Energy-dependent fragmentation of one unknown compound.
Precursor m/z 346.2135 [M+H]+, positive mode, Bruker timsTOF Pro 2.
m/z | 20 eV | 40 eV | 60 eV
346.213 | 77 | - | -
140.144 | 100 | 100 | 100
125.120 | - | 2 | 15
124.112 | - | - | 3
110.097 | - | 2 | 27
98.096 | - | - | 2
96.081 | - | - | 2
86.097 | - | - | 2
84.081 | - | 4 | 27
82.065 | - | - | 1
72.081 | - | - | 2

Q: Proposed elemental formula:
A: C19H27N3O3
Q: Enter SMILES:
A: C(C)(C)C(C(=O)Nc1ccc2c(c1)NC(=O)C(C)O2)N1CCCCC1
